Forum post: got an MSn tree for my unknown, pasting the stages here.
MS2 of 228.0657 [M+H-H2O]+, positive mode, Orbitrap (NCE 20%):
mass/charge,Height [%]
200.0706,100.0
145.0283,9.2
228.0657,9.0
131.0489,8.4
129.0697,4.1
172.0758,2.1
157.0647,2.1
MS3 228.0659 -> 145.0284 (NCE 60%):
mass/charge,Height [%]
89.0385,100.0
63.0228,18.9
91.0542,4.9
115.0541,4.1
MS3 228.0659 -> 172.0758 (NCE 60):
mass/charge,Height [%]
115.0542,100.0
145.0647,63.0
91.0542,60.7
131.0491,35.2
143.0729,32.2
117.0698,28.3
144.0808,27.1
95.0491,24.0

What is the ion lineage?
C13H10NO3+ -(C4H5NO)-> C9H5O2+
C13H10NO3+ -(C2O2)-> C11H10NO+
{"formula": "C13H11NO4", "smiles": "O=C(NC1(C(=O)O)CC1)c1cc2ccccc2o1"}
